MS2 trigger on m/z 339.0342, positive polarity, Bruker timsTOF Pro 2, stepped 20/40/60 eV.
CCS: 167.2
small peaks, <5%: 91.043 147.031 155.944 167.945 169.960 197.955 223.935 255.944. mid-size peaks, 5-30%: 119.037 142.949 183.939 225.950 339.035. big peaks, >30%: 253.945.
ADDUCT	[M+H]+
PRECURSOR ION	C14H16BrN2O3+
FORMULA	C14H15BrN2O3
GROUPS	amide; lactam; benzene ring; aryl bromide
SMILES	C=C(C)CN(C)C(=O)c1cc2c(cc1Br)NC(=O)CO2
